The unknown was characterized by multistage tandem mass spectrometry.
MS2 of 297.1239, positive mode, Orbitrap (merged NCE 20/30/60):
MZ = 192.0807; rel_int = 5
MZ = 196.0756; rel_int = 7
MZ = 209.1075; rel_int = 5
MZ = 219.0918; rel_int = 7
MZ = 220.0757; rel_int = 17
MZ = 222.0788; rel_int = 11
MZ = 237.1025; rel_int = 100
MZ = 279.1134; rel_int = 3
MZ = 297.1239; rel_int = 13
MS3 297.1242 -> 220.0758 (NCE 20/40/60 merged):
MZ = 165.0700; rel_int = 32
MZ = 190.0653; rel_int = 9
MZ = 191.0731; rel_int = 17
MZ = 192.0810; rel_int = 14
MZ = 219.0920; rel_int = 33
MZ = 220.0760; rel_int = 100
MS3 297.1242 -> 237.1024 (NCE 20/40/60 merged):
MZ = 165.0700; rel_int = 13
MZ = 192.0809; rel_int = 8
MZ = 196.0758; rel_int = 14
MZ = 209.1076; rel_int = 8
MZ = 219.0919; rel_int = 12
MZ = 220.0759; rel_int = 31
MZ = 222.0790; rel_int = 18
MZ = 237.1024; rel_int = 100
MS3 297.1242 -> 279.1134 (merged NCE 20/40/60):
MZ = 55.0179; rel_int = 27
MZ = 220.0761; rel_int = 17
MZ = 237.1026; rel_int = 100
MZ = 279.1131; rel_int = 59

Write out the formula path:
C17H17N2O3+ -(C2H7NO2)-> C15H10NO+
C17H17N2O3+ -(C2H4O2)-> C15H13N2O+
C17H17N2O3+ -(H2O)-> C17H15N2O2+
adduct	[M+H]+
formula	C17H16N2O3
smiles	Cc1c[nH]c(C=C2C(=O)Nc3ccccc32)c1CCC(=O)O
